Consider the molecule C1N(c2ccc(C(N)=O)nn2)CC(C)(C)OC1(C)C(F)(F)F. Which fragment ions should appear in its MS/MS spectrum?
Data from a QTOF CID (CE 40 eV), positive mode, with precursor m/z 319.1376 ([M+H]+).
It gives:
Major, over 30% at m/z 319.138 151.062 164.062 177.078 248.066 191.093.
Moderate, 5 to 30% at m/z 162.103 227.074 247.081 274.107 206.116 138.053.
